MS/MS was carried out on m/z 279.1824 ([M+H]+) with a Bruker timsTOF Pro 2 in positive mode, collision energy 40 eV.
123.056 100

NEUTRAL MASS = 278.1743
FORMULA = C14H22N4O2
SMILES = Cc1nn(C)cc1C(=O)N1CCOC2CCN(C)CC21
